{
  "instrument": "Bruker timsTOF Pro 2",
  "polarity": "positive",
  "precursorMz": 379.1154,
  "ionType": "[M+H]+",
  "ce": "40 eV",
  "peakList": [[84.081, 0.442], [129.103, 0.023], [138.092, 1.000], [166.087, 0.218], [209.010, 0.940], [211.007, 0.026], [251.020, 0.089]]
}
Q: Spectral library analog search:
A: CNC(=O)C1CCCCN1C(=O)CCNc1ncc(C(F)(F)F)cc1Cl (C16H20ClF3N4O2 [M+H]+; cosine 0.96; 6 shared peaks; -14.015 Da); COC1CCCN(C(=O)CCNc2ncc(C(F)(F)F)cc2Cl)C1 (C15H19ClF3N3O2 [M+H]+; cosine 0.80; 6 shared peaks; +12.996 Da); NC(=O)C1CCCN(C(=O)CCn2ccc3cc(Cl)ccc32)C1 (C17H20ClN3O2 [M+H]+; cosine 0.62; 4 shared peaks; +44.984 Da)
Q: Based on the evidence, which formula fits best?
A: C15H18ClF3N4O2
Q: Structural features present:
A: amide; pyridine; piperidine; trifluoromethyl; aryl chloride
Q: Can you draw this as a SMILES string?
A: N1(C(=O)CCNc2ncc(C(F)(F)F)cc2Cl)CCCCC1C(N)=O
